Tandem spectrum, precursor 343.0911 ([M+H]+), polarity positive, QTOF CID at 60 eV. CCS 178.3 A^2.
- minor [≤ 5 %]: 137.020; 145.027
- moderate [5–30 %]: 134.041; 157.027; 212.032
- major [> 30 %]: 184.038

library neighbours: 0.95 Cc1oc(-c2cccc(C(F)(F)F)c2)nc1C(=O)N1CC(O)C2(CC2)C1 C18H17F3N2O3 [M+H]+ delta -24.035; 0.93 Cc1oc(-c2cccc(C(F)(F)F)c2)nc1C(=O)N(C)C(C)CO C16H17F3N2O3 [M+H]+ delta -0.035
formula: C15H13F3N2O4
precursor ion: C15H14F3N2O4+
fragments: 212.032 C10H5F3NO+; 184.038 C9H5F3N+
smiles: COC(=O)CNC(=O)c1nc(-c2cccc(C(F)(F)F)c2)oc1C
